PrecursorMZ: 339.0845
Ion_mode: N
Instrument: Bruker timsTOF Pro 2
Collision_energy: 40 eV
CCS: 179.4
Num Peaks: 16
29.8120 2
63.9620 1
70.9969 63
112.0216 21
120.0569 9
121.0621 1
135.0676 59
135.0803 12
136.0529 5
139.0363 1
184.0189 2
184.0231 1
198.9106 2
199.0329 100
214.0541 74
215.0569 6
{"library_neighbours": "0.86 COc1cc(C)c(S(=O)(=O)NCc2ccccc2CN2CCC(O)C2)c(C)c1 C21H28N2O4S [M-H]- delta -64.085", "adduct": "[M-H]-", "neutral_mass": "340.0915", "formula": "C15H20N2O3S2", "precursor_ion": "C15H19N2O3S2-", "fragments": "214.0541 C9H12NO3S-; 135.0803 C9H11O-; 120.0569 C8H8O-; 112.0216 C5H6NS-", "groups": "methoxy, sulfonamide, benzene ring, thiazole", "smiles": "COc1cc(C)c(S(=O)(=O)NCc2sc(C)nc2C)cc1C", "name": "N-[(2,4-dimethyl-1,3-thiazol-5-yl)methyl]-4-methoxy-2,5-dimethylbenzene-1-sulfonamide"}
